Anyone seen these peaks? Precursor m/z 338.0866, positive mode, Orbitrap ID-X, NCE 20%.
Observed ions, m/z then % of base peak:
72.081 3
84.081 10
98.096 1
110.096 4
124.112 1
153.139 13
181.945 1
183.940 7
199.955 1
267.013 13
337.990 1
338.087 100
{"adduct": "[M+H]+", "neutral_mass": "337.0790", "neutral_losses": "C4H9N (pyrrolidine) to 267.013", "formula": "C15H20BrN3O", "class": "Pyridinecarboxylic acids and derivatives", "smiles": "c1(Br)cncc(C(=O)N2CCC(N3CCCC3)CC2)c1"}
